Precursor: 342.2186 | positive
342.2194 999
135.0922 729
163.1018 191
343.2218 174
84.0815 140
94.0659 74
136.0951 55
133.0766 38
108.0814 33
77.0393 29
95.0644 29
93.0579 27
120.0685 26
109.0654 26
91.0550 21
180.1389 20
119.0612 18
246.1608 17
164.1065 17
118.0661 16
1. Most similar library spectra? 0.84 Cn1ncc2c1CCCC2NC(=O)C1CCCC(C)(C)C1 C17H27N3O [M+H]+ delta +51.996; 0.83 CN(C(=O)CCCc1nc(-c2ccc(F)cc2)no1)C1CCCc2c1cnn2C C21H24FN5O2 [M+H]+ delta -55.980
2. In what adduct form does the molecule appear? [M+H]+
3. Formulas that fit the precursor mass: C17H28FN3O3 (-0.4 ppm), C18H32NO3P (-1.9 ppm), C20H27N3O2 (+2.9 ppm), C13H32N3O5P (+9.9 ppm); 28 CHNOPSFCl formulas within 10 ppm
4. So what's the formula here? C20H27N3O2
5. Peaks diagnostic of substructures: 84.0815 = tetrahydropyridinium (piperidine type)
6. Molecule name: 6-[2-(5-ethylfuran-2-yl)piperidine-1-carbonyl]-1-methyl-4,5,6,7-tetrahydro-1H-indazole
7. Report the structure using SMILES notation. C1CCN(C(=O)C2CCc3cnn(C)c3C2)C(c2ccc(CC)o2)C1
8. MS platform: Bruker timsTOF Pro 2
9. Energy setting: 20/40/60 eV combined
10. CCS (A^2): 187.8
